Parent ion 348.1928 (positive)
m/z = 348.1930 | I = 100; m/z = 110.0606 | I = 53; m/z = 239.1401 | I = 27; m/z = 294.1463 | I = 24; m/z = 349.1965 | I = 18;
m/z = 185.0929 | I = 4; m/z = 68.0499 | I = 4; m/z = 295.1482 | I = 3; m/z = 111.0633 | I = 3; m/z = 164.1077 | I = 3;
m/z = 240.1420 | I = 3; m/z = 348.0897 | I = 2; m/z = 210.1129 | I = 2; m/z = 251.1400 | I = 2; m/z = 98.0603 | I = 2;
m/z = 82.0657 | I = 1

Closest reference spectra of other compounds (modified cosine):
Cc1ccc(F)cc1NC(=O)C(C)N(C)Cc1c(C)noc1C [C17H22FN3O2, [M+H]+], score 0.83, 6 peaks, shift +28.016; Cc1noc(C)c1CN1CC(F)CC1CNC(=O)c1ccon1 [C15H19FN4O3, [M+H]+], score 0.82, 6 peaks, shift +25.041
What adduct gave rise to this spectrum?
[M+H]+
Molecular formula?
C18H25N3O4
What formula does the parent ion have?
C18H26N3O4+
What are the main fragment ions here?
294.1463 C14H20N3O4+; 239.1401 C12H19N2O3+; 185.0929 C8H13N2O3+; 110.0606 C6H8NO+; 68.0499 C4H6N+
Q: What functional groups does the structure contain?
amide
Connectivity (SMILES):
Cc1noc(C)c1CN(Cc1c(C)noc1C)C(=O)COCC1CC1
Instrument:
Bruker timsTOF Pro 2
Collision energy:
20/40/60 eV combined
CCS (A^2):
183.3
